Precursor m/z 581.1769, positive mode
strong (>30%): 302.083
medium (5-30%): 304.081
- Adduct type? [2M+Na]+
- Predicted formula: C14H17NO3S
- Instrument: Bruker timsTOF Pro 2
- Which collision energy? 20/40/60 eV combined
- CCS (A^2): 236.7
